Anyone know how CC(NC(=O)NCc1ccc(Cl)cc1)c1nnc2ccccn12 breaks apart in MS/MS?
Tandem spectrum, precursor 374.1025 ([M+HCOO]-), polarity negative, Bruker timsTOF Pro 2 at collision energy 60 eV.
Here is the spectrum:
strong (>30%): 118.0409 [C6H4N3-]
medium (5-30%): 91.0295 172.0372 172.0403
CCS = 184.7
